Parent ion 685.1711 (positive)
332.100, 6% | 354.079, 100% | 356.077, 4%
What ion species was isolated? [2M+Na]+
Calc. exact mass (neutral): 331.0915
Based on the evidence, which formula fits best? C12H15F2N5O2S
Write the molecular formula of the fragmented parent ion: C24H30F4N10NaO4S2+
MS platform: Bruker timsTOF Pro 2
Energy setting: 40 eV
Collision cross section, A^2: 250.5
